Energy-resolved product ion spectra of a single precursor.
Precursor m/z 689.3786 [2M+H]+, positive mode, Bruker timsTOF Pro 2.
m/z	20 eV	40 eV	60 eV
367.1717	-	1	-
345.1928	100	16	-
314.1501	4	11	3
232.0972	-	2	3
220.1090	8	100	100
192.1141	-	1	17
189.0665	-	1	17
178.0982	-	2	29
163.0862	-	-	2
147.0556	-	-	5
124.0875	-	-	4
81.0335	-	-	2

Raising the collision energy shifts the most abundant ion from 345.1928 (C18H25N4O3+) to 220.1090 (C11H14N3O2+).
fragments: 345.1928 C18H25N4O3+; 314.1501 C17H20N3O3+; 220.1090 C11H14N3O2+; 192.1141 C10H14N3O+; 189.0665 C10H9N2O2+; 178.0982 C9H12N3O+
formula: C18H24N4O3
smiles: c1nn(C)cc1C1C(C(=O)N(CC)Cc2ccoc2)CCC(=O)N1C
name: N-ethyl-N-[(furan-3-yl)methyl]-1-methyl-2-(1-methyl-1H-pyrazol-4-yl)-6-oxopiperidine-3-carboxamide
